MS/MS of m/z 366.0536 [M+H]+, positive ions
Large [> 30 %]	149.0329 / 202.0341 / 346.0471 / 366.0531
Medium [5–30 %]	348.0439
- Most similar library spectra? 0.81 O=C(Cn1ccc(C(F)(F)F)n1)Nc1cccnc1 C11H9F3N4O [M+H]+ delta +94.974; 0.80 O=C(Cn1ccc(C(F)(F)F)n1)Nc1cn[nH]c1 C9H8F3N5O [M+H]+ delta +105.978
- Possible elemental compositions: C21H7F4NO (-0.1 ppm), C13H11F4N3O3S (+1.6 ppm), C12H16ClF4NO3S (-3.4 ppm), C13H14F2NO7P (-3.5 ppm); 139 CHNOPSFCl formulas within 10 ppm
- Which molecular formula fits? C13H11F4N3O3S
- Structure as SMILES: CS(=O)(=O)c1ccc(F)c(NC(=O)Cn2ccc(C(F)(F)F)n2)c1
- MS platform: Bruker timsTOF Pro 2
- Collision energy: 20 eV
- Collision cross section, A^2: 172.2
